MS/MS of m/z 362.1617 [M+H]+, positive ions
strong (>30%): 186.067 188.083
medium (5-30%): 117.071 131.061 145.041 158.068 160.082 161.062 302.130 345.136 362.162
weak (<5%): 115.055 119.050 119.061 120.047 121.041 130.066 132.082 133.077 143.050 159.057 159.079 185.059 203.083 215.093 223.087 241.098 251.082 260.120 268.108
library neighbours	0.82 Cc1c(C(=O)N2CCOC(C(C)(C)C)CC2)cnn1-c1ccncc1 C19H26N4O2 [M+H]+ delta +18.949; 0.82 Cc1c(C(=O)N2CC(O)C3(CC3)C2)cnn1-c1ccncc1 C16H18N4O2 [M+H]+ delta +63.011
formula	C20H19N5O2
fragments	345.136 C20H17N4O2+; 302.130 C19H16N3O+; 188.083 C10H10N3O+; 186.067 C10H8N3O+; 145.041 C8H5N2O+; 131.061 C8H7N2+; 119.061 C7H7N2+; 117.071 C9H9+
groups	amide, benzene ring, pyridine, pyrazole
smiles	Cc1c(C(=O)N2CCc3c(cccc3C(N)=O)C2)cnn1-c1ccncc1
instrument	Bruker timsTOF Pro 2
collision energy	40 eV
ccs	195.2
